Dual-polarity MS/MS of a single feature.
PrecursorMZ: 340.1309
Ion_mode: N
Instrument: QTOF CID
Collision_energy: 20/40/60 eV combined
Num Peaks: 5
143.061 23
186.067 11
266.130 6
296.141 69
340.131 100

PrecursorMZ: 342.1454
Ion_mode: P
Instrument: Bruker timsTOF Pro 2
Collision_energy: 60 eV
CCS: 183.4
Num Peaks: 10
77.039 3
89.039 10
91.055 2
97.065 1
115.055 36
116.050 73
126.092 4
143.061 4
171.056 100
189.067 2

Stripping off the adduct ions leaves 341.1382 from 340.1309 as [M-H]-, 341.1381 from 342.1454 as [M+H]+.
1. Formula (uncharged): C18H19N3O4
2. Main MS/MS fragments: from the [M+H]+ precursor, 171.056 C10H7N2O+, 143.061 C9H7N2+, 126.092 C7H12NO+, 116.050 C8H6N+, 89.039 C7H5+
3. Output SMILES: O=C(c1cc(-c2ccccc2)[nH]n1)N1CC2COCCC2(C(=O)O)C1
